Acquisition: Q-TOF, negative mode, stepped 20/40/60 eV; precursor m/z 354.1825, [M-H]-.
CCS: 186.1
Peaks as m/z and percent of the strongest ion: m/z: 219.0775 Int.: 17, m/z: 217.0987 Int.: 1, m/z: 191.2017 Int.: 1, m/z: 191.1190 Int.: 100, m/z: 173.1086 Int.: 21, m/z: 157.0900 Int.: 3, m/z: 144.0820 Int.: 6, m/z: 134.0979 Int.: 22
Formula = C20H25N3O3
Groups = amide, methoxy, urea, benzene ring
Smiles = COc1cccc(CNC(=O)NCC(=O)Nc2c(C)cc(C)cc2C)c1
